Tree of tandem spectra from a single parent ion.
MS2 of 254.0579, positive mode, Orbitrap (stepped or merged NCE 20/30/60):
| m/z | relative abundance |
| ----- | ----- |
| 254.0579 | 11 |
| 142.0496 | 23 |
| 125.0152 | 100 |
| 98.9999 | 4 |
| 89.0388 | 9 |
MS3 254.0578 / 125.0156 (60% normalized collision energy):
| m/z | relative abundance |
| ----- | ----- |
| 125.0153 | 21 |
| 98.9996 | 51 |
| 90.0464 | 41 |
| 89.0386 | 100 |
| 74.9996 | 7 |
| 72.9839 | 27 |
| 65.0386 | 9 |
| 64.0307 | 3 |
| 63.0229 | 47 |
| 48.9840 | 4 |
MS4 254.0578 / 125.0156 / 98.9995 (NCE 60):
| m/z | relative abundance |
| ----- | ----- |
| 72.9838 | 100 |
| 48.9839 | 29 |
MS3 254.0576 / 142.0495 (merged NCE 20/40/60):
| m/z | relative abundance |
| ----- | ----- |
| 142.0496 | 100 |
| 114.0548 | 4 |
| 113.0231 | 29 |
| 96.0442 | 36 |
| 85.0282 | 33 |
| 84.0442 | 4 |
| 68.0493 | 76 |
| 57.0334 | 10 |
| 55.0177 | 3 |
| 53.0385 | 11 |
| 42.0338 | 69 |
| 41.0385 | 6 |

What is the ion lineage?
C12H13ClNO3+, minus C5H7NO3 gives C7H6Cl+, minus C2H2 gives C5H4Cl+
C12H13ClNO3+, minus C6H5Cl gives C6H8NO3+
Q: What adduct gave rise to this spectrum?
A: [M+H]+
Q: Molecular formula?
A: C12H12ClNO3
Q: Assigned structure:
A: C(=O)(O)C1CC(=O)N(Cc2ccc(Cl)cc2)C1
Q: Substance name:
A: 1-(4-chlorobenzyl)-5-oxopyrrolidine-3-carboxylic acid
